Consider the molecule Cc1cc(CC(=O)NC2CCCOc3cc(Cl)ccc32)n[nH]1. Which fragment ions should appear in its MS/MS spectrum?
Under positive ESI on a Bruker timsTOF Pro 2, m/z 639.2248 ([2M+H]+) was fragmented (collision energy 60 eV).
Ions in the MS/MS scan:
# s [30-100%]
123.0556 [C6H7N2O+] / 140.0826 [C6H10N3O+] / 181.0423 [C10H10ClO+]
# m [5-30%]
95.0604 [C5H7N2+] / 125.0157 [C7H6Cl+] / 146.0728
